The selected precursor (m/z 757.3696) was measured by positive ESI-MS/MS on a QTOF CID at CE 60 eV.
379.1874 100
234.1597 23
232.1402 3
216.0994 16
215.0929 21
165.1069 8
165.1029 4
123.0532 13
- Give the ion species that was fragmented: [2M+H]+
- Exact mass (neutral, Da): 378.1804
- Give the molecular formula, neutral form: C20H22N6O2
- What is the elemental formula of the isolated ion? C40H45N12O4+
- Exercise: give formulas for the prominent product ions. 379.1874 C20H23N6O2+; 234.1597 C13H20N3O+; 215.0929 C11H11N4O+; 165.1029 C9H13N2O+
- Which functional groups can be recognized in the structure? amide; pyridine; pyrrolidine
- Which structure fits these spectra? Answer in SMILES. O=C(c1ccc2nncn2c1)N1CCC(Oc2cccnc2N2CCCC2)C1
